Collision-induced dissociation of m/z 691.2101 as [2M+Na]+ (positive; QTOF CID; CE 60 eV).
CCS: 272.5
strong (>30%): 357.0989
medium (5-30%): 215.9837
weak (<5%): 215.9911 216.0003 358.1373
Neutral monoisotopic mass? 334.1100. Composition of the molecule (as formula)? C15H18N4O3S. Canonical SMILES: O=C(Nc1nnc(-c2ccco2)s1)N1CCC2(CCOCC2)C1.
